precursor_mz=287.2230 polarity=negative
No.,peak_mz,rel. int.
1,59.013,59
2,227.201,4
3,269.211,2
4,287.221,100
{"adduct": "[M-H]-", "candidate_formulas": "C16H32O4 (+0.8 ppm), C17H28N4 (-3.9 ppm)", "formula": "C16H32O4", "fragments": "227.201 C14H27O2-, 59.013 C2H3O2-", "smiles": "CC(O)CCCCCCCCCCCC(O)CC(=O)O", "name": "3,15-dihydroxyhexadecanoic acid", "instrument": "Orbitrap ID-X", "collision_energy": "NCE 20%"}
